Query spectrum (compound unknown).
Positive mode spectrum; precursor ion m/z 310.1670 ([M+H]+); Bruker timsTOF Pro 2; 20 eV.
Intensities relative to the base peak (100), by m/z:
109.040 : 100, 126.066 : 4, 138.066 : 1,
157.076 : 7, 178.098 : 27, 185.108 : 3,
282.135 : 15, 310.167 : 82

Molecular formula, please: C17H19N5O
SMILES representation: CN(c1cccc(C#N)c1)C1CCN(C(=O)c2ccn(C)n2)C1
Compound: 3-{methyl[1-(1-methyl-1H-pyrazole-3-carbonyl)pyrrolidin-3-yl]amino}benzonitrile
